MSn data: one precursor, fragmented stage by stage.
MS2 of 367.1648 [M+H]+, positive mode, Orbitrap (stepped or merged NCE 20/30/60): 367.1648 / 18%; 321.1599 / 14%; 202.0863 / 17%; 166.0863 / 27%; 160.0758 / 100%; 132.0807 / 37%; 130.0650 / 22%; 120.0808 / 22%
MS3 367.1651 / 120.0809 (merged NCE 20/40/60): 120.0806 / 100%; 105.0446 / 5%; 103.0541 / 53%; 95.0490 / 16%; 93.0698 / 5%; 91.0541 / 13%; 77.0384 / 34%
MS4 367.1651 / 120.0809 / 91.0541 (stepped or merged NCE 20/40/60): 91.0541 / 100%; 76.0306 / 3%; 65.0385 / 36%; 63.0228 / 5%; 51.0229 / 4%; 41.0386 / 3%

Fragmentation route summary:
C21H23N2O4+, minus C13H13NO4 gives C8H10N+, minus CH3N gives C7H7+
1. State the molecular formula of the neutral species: C21H22N2O4
2. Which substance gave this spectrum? EiM08-13459
3. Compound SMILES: COc1cccc2ccn(CCC(=O)NC(Cc3ccccc3)C(=O)O)c12
